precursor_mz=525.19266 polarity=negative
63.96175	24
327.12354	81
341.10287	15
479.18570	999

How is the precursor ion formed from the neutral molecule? [M+HCOO]-. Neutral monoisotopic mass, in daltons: 480.1944. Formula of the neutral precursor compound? C24H28N6O3S. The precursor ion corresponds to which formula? C25H29N6O5S-. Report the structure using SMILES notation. n1c(Oc2ccc3[nH]c(C)cc3c2)ccnc1Nc1cccc(CS(=O)(=O)NCCN(C)C)c1. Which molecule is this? Sulfatinib. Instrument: Orbitrap ID-X. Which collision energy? NCE 15%.
